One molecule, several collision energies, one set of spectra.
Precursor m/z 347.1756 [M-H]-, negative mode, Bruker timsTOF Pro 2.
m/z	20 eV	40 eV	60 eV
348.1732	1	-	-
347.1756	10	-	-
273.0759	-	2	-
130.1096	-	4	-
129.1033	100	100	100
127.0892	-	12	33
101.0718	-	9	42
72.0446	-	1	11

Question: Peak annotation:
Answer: 129.1033 C6H13N2O-, 127.0892 C6H11N2O-, 101.0718 C4H9N2O-, 72.0446 C3H6NO-
Question: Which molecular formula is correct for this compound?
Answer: C14H28N4O4S
Question: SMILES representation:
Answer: CCNC(=O)CN(CC)C(=O)NCC1CCN(S(C)(=O)=O)CC1
